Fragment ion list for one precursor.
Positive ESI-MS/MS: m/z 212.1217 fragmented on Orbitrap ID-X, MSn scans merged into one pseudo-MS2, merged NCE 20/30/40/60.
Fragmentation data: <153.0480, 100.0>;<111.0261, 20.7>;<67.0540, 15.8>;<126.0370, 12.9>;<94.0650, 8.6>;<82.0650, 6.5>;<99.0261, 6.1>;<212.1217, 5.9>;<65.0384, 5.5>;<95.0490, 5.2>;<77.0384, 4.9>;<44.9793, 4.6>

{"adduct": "[M+H]+", "neutral_mass": "211.1143", "precursor_ion": "C10H18N3S+", "fragments": "153.0480 C7H9N2S+; 126.0370 C6H8NS+; 82.0650 C5H8N+; 67.0540 C5H7+; 65.0384 C5H5+", "formula": "C10H17N3S", "rdbe": "4", "class": "Organic nitrogen compounds > Organonitrogen compounds > Amines", "groups": "secondary amine; thiazole", "smiles": "CCCNC1CCc2nc(N)sc2C1"}
